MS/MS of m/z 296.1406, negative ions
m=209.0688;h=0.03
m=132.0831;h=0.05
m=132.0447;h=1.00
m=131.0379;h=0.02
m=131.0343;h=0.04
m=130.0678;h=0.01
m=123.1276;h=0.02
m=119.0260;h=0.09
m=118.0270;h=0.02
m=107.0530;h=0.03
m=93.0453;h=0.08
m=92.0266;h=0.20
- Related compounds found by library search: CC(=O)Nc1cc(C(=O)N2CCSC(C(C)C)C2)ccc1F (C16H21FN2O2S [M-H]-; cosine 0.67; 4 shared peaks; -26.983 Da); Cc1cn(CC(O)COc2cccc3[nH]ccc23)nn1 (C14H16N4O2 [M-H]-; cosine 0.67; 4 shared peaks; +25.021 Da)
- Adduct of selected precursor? [M-H]-
- Neutral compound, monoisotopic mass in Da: 297.1477
- Molecular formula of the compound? C17H19N3O2
- Exercise: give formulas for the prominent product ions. 132.0447 C8H6NO-, 119.0260 C6H3N2O-, 93.0453 C5H5N2-
- How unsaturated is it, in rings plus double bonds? 10
- What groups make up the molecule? methoxy, urea, benzene ring, pyridine, pyrrolidine
- Compound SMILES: COc1cccc(C2CCCN2C(=O)Nc2cccnc2)c1
- Library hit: 2-(3-methoxyphenyl)-N-(pyridin-3-yl)pyrrolidine-1-carboxamide
- Instrument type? Bruker timsTOF Pro 2
- Which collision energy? 60 eV
- Collision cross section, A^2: 174.2
